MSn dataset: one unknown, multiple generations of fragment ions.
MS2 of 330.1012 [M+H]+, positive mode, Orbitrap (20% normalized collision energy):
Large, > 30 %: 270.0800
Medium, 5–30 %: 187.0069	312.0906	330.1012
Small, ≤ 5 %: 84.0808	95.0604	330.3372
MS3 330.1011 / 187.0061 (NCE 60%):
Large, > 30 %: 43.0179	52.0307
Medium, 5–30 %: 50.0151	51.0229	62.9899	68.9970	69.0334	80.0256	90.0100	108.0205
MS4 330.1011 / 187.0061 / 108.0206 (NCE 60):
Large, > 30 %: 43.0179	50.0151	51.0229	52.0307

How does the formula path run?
C14H20NO6S+, minus C7H13NO2 gives C7H7O4S+, minus CH3O2S gives C6H4O2+
FORMULA	C14H19NO6S
SMILES	Cc1oc(C(=O)N2CCCCC2CC(=O)O)cc1S(C)(=O)=O
